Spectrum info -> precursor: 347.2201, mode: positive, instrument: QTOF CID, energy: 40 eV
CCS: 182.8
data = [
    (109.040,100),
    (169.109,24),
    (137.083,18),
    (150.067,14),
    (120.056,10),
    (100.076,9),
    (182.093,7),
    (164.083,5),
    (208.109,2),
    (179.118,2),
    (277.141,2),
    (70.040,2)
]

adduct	[M+H]+
formula	C17H26N6O2
fragments	169.109 C7H13N4O+; 137.083 C6H9N4+; 109.040 C5H5N2O+
smiles	CCC(CC)n1nc(C)cc1C(=O)N1CC(OC)CC1c1ncn[nH]1
